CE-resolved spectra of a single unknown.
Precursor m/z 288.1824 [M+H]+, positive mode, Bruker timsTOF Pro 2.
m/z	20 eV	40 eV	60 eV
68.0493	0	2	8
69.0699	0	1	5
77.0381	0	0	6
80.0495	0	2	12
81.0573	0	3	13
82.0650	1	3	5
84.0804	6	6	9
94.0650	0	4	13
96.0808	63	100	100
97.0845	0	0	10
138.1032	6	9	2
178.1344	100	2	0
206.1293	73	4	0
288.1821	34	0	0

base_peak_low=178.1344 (C10H16N3+); base_peak_high=96.0808 (C6H10N+)
formula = C15H21N5O
smiles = Cc1cnn(CC2CCCN2Cc2noc(C3CC3)n2)c1
